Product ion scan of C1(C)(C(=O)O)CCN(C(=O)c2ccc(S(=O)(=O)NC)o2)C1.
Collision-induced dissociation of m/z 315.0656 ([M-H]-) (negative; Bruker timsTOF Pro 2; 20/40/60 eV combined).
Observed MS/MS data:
major, >30%:
315.0667 [C12H15N2O6S-]; 271.0763 [C11H15N2O4S-]
moderate, 5-30%:
160.0078 [C5H6NO3S-]; 81.0220 [C4H3NO-]; 96.0453 [C5H6NO-]; 93.9968 [CH4NO2S-]
minor, <5%:
144.9833; 63.9627 [O2S-]; 64.9706 [HO2S-]; 192.0899; 112.0397 [C5H6NO2-]; 80.9648
CCS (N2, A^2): 162.9
